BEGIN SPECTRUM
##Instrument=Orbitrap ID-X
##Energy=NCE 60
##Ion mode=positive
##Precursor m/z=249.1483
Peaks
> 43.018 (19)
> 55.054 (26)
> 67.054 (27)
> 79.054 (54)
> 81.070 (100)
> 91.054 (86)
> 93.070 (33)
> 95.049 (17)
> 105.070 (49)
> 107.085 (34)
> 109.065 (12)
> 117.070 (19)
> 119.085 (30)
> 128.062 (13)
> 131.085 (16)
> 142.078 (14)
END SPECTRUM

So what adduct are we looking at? [M+H]+. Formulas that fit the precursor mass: C13H22F2S (0.0 ppm), C15H20O3 (-0.9 ppm), C10H21ClN4O (+2.6 ppm), C9H21N4O2P (+3.3 ppm), C8H20N6OS (-3.7 ppm). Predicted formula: C15H20O3. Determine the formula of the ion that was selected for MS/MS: C15H21O3+. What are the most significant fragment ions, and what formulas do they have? 107.085 C8H11+, 105.070 C8H9+, 91.054 C7H7+, 81.070 C6H9+, 79.054 C6H7+. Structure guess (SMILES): C=C(C(=O)O)C1CCC(C)C2CC(=O)C(C)=C2C1. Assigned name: Rupestonic acid. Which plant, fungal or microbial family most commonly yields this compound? Asteraceae.
